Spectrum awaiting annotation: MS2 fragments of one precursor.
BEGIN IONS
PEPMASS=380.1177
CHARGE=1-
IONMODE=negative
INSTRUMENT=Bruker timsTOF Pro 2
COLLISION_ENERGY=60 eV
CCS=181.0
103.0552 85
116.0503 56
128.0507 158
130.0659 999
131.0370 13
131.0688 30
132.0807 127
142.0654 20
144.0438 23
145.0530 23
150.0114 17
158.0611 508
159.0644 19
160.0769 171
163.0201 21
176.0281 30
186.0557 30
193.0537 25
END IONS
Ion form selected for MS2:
[M-H]-
Neutral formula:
C21H20ClN3O2
Structure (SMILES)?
CN1C(=O)CC(C(=O)NCCc2c[nH]c3cc(Cl)ccc23)c2ccccc21
